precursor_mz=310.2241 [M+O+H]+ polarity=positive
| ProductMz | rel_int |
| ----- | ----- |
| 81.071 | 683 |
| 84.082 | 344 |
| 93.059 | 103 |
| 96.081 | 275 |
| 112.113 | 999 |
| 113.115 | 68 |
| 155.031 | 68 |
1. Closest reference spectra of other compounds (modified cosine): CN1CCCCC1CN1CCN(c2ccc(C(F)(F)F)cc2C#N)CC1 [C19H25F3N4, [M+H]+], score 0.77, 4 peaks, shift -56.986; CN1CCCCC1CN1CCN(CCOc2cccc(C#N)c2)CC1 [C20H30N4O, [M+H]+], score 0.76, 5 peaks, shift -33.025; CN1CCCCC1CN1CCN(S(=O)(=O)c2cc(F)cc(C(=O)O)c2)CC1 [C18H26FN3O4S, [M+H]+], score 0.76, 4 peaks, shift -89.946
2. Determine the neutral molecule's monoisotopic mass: 293.2216
3. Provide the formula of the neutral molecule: C15H27N5O
4. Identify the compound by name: (1-{1-[2-(1-methylpyrrolidin-2-yl)ethyl]piperidin-3-yl}-1H-1,2,3-triazol-4-yl)methanol
5. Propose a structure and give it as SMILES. CN1CCCC1CCN1CCCC(n2cc(CO)nn2)C1
6. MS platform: Bruker timsTOF Pro 2
7. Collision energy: 40 eV
8. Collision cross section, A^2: 179.2
